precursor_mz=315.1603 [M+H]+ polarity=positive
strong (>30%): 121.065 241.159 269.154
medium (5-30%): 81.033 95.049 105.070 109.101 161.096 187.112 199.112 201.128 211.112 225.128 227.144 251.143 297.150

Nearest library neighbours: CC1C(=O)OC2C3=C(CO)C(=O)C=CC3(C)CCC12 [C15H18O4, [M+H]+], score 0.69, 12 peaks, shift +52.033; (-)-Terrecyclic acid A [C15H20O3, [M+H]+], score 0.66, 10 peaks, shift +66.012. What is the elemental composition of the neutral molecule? C19H22O4. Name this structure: cis-Dehydrocrotonin. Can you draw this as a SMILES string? CC1=CC(=O)CC2C1CCC(C)C21COC(c2ccoc2)C1=O. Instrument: Orbitrap ID-X. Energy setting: 30% (normalized).
